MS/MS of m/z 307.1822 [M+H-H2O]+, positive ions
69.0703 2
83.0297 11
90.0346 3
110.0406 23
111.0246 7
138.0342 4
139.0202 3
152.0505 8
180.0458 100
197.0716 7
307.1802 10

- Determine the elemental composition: C17H25FN2O3
- What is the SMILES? CC(=O)Nc1ccc(F)c(C(=O)NCC(C)(O)CCC(C)C)c1
- Instrument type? Bruker timsTOF Pro 2
- Which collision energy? stepped 20/40/60 eV
- CCS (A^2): 184.3
